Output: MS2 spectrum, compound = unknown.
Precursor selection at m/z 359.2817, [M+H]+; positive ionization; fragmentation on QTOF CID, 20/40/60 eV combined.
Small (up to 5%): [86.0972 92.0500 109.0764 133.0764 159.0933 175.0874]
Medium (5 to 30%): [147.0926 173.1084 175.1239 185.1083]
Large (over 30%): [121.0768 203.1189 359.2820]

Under [M+H]+, neutral M equals 359.2817 - 1.0073 = 358.2744 Da.
Neutral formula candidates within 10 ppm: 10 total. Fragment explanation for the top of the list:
C21H34N4O +3.2 ppm, 98%
C11H32F2N10O +4.4 ppm, 40%
C14H31FN10 +7.5 ppm, 33%
Top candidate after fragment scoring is C21H34N4O at +3.2 ppm with RDBE 7.
Diagnostic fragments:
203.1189 C12H15N2O+, loss of C9H20N2
185.1083 C12H13N2+, loss of C9H22N2O
175.1239 C11H15N2+, loss of C10H20N2O
173.1084 C11H13N2+, loss of C10H22N2O
147.0926 C9H11N2+, loss of C12H24N2O
121.0768 C7H9N2+, loss of C14H26N2O
92.0500 C6H6N+, loss of C15H29N3O
Cleavage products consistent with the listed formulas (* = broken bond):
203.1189 *C(=O)C1CCN(c2ccc(C)cn2)CC1
175.1239 *C1CCN(c2ccc(C)cn2)CC1
173.1084 *C1CCN(c2ccc(C)cn2)CC1
92.0500 *c1ccc(C)cn1
Best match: CCN(CC)CC1CCN(C(=O)C2CCN(c3ccc(C)cn3)CC2)C1 [C21H34N4O]
